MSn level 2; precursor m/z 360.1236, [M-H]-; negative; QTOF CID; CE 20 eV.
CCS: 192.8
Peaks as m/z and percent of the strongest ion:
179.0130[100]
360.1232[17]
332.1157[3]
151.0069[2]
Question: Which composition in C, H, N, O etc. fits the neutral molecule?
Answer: C17H20ClN5O2
Question: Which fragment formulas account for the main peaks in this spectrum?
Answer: 179.0130 C7H4ClN4-
Question: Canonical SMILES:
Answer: O=C(NCC1CCC2(CCCC2)O1)c1ccc(-n2cnnn2)cc1Cl
